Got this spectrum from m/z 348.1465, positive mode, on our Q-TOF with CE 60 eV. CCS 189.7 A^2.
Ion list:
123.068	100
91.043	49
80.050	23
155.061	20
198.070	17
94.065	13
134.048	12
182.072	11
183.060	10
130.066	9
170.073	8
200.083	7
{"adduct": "[M+H]+", "formula": "C19H17N5O2", "smiles": "COc1cc(Cn2cnc3c(cnn3-c3ccccc3C)c2=O)ccn1"}
